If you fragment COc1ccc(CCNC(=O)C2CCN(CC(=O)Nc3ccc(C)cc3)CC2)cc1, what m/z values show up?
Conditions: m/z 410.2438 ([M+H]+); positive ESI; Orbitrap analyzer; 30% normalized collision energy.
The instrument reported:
410.244|0.36(C24H32N3O3+) 275.176|1.00(C16H23N2O2+) 259.144|0.79(C15H19N2O2+) 231.150|0.06(C14H19N2O+) 135.081|0.03(C9H11O+) 126.091|0.06(C7H12NO+) 124.076|0.07(C7H10NO+) 96.081|0.02(C6H10N+)
